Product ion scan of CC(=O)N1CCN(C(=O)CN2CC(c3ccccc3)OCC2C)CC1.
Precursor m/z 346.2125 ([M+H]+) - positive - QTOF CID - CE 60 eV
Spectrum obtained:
87.091|0.38 (C4H11N2+);91.054|0.57 (C7H7+);103.054|0.30 (C8H7+);105.070|1.00 (C8H9+);115.054|0.35 (C9H7+);117.057|0.60 (C8H7N+);118.065|0.36 (C8H8N+);128.062|0.32 (C10H8+);130.065|0.78 (C9H8N+);132.081|0.63 (C9H10N+);160.112|0.65 (C11H14N+);190.123|0.26 (C12H16NO+)
CCS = 183.3
